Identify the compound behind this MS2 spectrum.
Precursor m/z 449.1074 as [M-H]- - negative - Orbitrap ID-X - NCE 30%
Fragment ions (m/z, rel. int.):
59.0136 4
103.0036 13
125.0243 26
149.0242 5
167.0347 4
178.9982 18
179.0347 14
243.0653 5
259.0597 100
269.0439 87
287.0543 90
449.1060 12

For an [M-H]- ion, the uncharged species has mass 449.1074 + 1.0073 = 450.1147 Da.
Candidates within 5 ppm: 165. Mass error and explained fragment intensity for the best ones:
C14H19FN6O10 0.0 ppm, 100%
C18H14N10O5 -0.4 ppm, 100%
C21H22O11 -3.4 ppm, 100%
Equal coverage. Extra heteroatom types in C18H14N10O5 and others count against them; C21H22O11 stands (-3.4 ppm, RDBE 11).
So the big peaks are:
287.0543 C15H11O6-, loss of an anhydrohexose (C6H10O5)
269.0439 C15H9O5-, loss of a hexose (C6H12O6)
259.0597 C14H11O5-, loss of C7H10O6
179.0347 C9H7O4-, loss of C12H14O7
178.9982 C8H3O5-, loss of C13H18O6
125.0243 C6H5O3-, loss of C15H16O8
103.0036 C3H3O4-, loss of C18H18O7
Structural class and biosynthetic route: Shikimates and Phenylpropanoids > Flavonoids
Known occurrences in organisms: Hovenia trichocarpa
Solution: Hovetrichoside C (C21H22O11), SMILES O=C1c2c(OC3OC(CO)C(O)C(O)C3O)cc(O)cc2OC1(O)Cc1ccc(O)cc1.
